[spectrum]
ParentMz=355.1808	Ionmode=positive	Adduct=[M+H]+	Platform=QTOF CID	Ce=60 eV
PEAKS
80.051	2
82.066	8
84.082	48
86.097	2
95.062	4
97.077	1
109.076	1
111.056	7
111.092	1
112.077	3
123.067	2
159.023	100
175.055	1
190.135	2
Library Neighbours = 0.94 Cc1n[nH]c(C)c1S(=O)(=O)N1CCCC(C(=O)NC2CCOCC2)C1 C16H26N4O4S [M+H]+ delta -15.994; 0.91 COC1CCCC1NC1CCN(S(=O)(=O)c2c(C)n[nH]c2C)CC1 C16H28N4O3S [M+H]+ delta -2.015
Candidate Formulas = C16H26N4O3S (+2.7 ppm), C13H25ClF2N6O (-3.2 ppm), C11H27ClN8OS (+5.1 ppm); 49 CHNOPSFCl formulas within 10 ppm
Formula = C16H26N4O3S
Smiles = CCC1CCN1C(=O)C1CCCN(S(=O)(=O)c2c(C)n[nH]c2C)C1
